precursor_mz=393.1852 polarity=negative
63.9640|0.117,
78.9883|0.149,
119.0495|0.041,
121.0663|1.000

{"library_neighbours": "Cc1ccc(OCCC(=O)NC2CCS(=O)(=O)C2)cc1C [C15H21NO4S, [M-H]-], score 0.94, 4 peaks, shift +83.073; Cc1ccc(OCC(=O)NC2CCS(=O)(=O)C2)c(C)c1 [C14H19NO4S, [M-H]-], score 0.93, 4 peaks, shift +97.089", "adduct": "[M-H]-", "formula": "C20H30N2O4S", "precursor_ion": "C20H29N2O4S-", "fragments": "121.0663 C8H9O-; 119.0495 C8H7O-; 63.9640 O2S-", "groups": "sulfone, urea, benzene ring, piperidine", "smiles": "Cc1ccc(OC2CCN(C(=O)NCC3(CS(C)(=O)=O)CC3)CC2)cc1C", "name": "4-(3,4-dimethylphenoxy)-N-{[1-(methanesulfonylmethyl)cyclopropyl]methyl}piperidine-1-carboxamide", "instrument": "Bruker timsTOF Pro 2", "collision_energy": "60 eV", "ccs": "208.8"}
